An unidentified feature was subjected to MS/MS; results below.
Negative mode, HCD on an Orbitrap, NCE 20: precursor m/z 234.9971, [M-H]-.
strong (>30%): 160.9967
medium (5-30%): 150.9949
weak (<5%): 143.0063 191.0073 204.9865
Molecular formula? C9H7ClF2O3. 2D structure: COc1ccc(Cl)cc1C(F)(F)C(=O)O.
